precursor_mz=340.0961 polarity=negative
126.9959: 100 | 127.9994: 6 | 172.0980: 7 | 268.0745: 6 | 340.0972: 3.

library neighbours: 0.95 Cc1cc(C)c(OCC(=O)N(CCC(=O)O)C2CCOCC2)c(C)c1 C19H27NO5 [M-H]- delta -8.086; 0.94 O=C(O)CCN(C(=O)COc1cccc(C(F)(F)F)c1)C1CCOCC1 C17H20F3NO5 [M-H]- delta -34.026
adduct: [M-H]-
candidate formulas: C16H20ClNO5 (+1.1 ppm), C17H15F4NO2 (-1.5 ppm), C13H22F2NO3PS (+2.3 ppm), C11H21Cl2N5O3 (+3.6 ppm); 75 CHNOPSFCl formulas within 10 ppm
formula: C16H20ClNO5
precursor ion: C16H19ClNO5-
fragments: 268.0745 C13H15ClNO3-, 172.0980 C8H14NO3-, 126.9959 C6H4ClO-
smiles: O=C(O)CCN(C(=O)COc1ccccc1Cl)C1CCOCC1
instrument: Bruker timsTOF Pro 2
collision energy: stepped 20/40/60 eV
ccs: 181.8
